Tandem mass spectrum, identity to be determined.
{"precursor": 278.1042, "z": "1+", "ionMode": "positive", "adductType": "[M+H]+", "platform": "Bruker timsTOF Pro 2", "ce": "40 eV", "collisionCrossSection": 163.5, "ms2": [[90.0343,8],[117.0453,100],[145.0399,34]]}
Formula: C15H11N5O
Groups: amide, benzene ring, imidazole, pyrimidine
Smiles: O=C(Nc1nc2ccccc2[nH]1)c1cc2cccn2cn1
Name: N-(1H-1,3-benzodiazol-2-yl)pyrrolo[1,2-c]pyrimidine-3-carboxamide
